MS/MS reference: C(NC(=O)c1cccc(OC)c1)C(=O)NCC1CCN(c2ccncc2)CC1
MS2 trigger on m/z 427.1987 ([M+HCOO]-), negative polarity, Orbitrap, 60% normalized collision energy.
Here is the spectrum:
m/z,интенсивность
41.998,0.99
44.998,1.00
71.025,0.12
93.034,0.11
93.045,0.56
99.020,0.51
131.037,0.23
146.061,0.52
147.032,0.12
148.040,0.47
149.048,0.15
164.071,0.49
189.067,0.16
190.051,0.54
207.077,0.74
273.135,0.25
